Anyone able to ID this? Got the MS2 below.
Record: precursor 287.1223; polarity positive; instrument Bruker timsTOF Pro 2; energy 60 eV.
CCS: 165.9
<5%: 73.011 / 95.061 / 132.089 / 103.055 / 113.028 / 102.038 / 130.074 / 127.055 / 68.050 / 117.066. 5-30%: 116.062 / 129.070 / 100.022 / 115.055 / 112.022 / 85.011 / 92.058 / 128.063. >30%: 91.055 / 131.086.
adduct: [M+H]+
formula: C16H18N2OS
smiles: C1Cc2ccccc2CC1C(=O)NCc1scnc1C
